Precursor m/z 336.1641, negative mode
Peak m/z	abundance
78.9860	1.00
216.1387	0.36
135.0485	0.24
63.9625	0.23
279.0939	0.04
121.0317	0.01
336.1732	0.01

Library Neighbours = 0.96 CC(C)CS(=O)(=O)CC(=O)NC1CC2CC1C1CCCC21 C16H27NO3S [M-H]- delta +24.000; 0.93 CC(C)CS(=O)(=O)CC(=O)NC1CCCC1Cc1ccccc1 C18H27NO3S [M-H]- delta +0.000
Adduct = [M-H]-
Neutral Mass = 337.1712
Formula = C18H27NO3S
Groups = amide; sulfone; benzene ring
Smiles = CC1(CNC(=O)CS(=O)(=O)C(C)(C)C)CCCc2ccccc21
Instrument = Bruker timsTOF Pro 2
Collision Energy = 40 eV
Ccs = 184.6
